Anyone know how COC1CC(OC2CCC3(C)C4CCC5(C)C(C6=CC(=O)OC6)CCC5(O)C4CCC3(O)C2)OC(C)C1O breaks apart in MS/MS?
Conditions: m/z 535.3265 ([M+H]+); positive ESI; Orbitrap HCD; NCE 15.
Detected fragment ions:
       m/z        int
   69.0335         11
   95.0495         11
  113.0600         57
  145.0864         66
  337.2180         37
  355.2287        100
  373.2397         63
  391.2499         21
